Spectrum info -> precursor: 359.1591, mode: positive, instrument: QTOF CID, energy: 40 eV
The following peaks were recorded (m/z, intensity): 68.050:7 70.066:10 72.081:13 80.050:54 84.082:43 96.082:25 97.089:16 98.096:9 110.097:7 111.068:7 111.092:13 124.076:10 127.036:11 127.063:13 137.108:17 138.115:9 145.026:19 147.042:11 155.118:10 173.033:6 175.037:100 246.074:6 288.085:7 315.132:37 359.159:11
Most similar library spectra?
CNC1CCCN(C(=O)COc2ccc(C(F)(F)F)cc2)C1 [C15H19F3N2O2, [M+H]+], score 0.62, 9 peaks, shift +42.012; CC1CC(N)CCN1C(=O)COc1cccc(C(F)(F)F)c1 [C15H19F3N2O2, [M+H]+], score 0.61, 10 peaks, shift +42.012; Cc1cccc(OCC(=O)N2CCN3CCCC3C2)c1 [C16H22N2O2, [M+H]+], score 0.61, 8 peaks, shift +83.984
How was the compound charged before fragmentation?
[M+H]+
Molecular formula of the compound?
C17H21F3N2O3
Which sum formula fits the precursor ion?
C17H22F3N2O3+
Peak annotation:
315.132 C15H18F3N2O2+; 175.037 C8H6F3O+; 145.026 C7H4F3+; 96.082 C6H10N+; 84.082 C5H10N+
What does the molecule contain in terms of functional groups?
amide, alcohol, tertiary amine, benzene ring, pyrrolidine, trifluoromethyl
Assigned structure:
O=C(COc1cccc(C(F)(F)F)c1)N1CC(O)C(N2CCCC2)C1
